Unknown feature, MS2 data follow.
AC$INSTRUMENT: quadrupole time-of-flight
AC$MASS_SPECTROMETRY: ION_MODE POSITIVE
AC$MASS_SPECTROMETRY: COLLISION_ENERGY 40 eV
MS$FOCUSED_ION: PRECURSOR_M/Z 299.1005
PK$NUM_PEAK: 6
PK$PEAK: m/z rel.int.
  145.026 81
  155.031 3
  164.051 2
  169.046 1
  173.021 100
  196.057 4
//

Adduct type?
[M+H]+
Exact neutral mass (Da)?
298.0929
Formula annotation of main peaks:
173.021 C8H4F3O+; 145.026 C7H4F3+
Neutral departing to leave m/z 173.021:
C6H10N2O
What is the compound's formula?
C14H13F3N2O2
Unsaturation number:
8
Proposed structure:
Cc1noc(C)c1N(C)C(=O)c1ccccc1C(F)(F)F
Identified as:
N-(3,5-dimethyl-1,2-oxazol-4-yl)-N-methyl-2-(trifluoromethyl)benzamide
